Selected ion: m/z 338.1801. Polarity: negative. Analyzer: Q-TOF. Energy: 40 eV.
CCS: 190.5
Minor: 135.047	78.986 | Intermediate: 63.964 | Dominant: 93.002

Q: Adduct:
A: [M-H]-
Q: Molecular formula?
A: C18H29NO3S
Q: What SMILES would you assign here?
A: c1cc(C(C)(C)C)ccc1CCNC(=O)C(C)S(=O)(=O)CCC
